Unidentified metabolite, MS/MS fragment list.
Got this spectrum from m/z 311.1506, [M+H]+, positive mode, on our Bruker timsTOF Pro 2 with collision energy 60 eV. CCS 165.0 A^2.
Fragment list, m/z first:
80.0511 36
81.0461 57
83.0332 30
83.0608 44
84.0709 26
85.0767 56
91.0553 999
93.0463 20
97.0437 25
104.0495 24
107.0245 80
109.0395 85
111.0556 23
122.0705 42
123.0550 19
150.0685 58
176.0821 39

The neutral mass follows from [M+H]+ as 311.1506 - 1.0073 = 310.1433 Da.
formula_candidates=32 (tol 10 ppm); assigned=C17H18N4O2; error=+1.1 ppm; rdbe=11
Explained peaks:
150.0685 C7H8N3O+, loss of C10H11NO
109.0395 C5H5N2O+, loss of C12H14N2O
107.0245 C5H3N2O+, loss of C12H16N2O
91.0553 C7H7+, loss of C10H12N4O2; benzyl/tropylium
85.0767 C4H9N2+, loss of C13H10N2O2
83.0608 C4H7N2+, loss of C13H12N2O2
81.0461 C4H5N2+, loss of C13H14N2O2
Substructure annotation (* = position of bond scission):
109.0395 *C(=O)c1ccnnc1
107.0245 *C(=O)c1ccnnc1
91.0553 *Cc1ccccc1
85.0767 *N1CCN(*)CC1
In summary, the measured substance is c1ccc(CC(=O)N2CCN(C(=O)c3ccnnc3)CC2)cc1, of composition C17H18N4O2.
